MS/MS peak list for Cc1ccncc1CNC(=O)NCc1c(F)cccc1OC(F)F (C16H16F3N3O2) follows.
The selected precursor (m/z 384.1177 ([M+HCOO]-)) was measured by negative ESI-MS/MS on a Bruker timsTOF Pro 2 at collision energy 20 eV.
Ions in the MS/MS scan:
140.0501,6  140.0539,4  147.0540,3  182.0422,4  213.0479,9  268.1109,5  275.0990,24  288.1151,100  318.1052,48
